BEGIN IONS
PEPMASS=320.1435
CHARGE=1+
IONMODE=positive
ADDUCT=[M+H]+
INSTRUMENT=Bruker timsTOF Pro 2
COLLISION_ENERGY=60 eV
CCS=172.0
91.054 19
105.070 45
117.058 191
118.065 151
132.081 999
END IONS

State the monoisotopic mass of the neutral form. 319.1354. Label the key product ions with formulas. 132.081 C9H10N+; 118.065 C8H8N+; 117.058 C8H7N+; 105.070 C8H9+. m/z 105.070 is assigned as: C8H9+. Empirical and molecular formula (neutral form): C16H21N3O2S. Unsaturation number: 8. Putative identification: 7-methyl-1-{[1-(2-methylpropyl)-1H-imidazol-4-yl]sulfonyl}-2,3-dihydro-1H-indole. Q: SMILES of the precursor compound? Cc1cccc2c1N(S(=O)(=O)c1cn(CC(C)C)cn1)CC2.
